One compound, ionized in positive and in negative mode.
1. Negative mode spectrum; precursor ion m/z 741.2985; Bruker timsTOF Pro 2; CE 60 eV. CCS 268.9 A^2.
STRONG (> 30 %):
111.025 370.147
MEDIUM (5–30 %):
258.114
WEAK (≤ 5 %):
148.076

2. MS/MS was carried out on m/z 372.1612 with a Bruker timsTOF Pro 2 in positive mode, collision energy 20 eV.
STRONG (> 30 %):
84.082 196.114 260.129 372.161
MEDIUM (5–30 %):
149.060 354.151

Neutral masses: 371.1529 from 741.2985 as [2M-H]-, 371.1539 from 372.1612 as [M+H]+.
Formula: C21H22FNO4
Fragments: from the [2M-H]- precursor, 370.147 C21H21FNO4-; 258.114 C15H16NO3-; 148.076 C9H10NO-; 111.025 C6H4FO-
Smiles: O=C(O)c1ccc(CCC(=O)N2CCC(Oc3ccc(F)cc3)CC2)cc1
